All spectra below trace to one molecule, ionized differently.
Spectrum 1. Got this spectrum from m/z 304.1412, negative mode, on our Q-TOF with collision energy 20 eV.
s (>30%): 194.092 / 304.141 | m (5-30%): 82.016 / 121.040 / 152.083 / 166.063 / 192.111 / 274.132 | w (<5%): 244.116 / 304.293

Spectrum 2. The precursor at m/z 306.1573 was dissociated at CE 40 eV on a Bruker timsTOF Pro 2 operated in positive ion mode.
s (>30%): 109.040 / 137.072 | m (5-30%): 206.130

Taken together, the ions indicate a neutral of 305.1485 from 304.1412 as [M-H]-, 305.1500 from 306.1573 as [M+H]+.
Q: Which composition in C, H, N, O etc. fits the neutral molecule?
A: C14H19N5O3
Q: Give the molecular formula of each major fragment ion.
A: from the [M+H]+ precursor, 206.130 C11H16N3O+, 137.072 C7H9N2O+, 109.040 C5H5N2O+
Q: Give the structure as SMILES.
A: CCn1cc(C(=O)NC2COCC2Oc2cn[nH]c2)c(C)n1
